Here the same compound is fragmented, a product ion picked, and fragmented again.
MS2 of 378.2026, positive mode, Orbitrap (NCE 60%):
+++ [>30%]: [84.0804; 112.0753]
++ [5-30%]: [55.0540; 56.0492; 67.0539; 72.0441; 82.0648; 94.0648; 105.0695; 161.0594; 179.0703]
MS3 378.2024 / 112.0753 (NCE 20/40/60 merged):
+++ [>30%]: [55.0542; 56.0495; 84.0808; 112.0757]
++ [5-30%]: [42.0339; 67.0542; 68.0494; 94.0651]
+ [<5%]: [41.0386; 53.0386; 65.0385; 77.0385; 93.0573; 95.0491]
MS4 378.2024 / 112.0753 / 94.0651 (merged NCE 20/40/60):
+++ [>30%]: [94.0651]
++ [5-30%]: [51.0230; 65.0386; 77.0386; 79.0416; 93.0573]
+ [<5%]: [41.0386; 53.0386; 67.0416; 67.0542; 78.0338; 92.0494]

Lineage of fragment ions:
C19H28N3O5+, minus C13H18N2O4 gives C6H10NO+, minus H2O gives C6H8N+
Q: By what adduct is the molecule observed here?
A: [M+H]+
Q: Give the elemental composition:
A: C19H27N3O5
Q: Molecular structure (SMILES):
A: COc1cc(C(=O)O)ccc1CCNC(=O)C1CCN(C(=O)N(C)C)CC1
